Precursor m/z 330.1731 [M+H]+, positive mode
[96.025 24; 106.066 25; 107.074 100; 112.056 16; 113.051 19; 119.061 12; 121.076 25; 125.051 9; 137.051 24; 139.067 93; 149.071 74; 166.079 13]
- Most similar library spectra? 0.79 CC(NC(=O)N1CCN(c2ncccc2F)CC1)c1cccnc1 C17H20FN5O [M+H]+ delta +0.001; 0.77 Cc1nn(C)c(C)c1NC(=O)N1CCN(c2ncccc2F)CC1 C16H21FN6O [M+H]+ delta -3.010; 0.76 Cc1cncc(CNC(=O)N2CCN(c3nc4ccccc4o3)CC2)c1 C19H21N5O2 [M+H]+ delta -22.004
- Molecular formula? C17H20FN5O
- Precursor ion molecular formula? C17H21FN5O+
- Which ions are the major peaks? 149.071 C8H9N2O+, 139.067 C7H8FN2+, 137.051 C7H6FN2+, 121.076 C7H9N2+, 96.025 C5H3FN+
- Which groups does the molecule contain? urea, pyridine, piperazine, aryl fluoride
- Enter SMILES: Cc1cnccc1CNC(=O)N1CCN(c2ncccc2F)CC1
- Instrument: Bruker timsTOF Pro 2
- Which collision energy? 60 eV
- Collision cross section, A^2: 186.0
